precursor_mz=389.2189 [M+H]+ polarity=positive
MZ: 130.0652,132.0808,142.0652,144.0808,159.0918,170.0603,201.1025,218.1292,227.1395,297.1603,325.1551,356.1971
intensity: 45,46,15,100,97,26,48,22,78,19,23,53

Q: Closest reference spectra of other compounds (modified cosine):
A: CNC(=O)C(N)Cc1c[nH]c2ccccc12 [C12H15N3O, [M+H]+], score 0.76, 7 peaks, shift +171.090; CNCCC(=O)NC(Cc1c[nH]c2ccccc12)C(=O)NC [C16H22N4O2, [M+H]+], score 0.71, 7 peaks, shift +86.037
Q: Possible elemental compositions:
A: C11H30FN8O4P (+1.2 ppm), C20H28N4O4 (+1.5 ppm), C15H28F4N4O3 (+4.8 ppm); 36 CHNOPSFCl formulas within 5 ppm
Q: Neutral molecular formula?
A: C20H28N4O4
Q: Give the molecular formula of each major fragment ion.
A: 227.1395 C11H19N2O3+, 159.0918 C10H11N2+, 144.0808 C10H10N+
Q: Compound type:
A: Organic acids and derivatives > Carboxylic acids and derivatives > Amino acids, peptides, and analogues
Q: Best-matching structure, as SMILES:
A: CNC(=O)C(Cc1c[nH]c2ccccc12)NC(=O)C(CC(=O)NO)CC(C)C
Q: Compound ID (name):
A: Ilomastat
Q: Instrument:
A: Orbitrap ID-X
Q: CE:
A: stepped or merged NCE 15/20/60
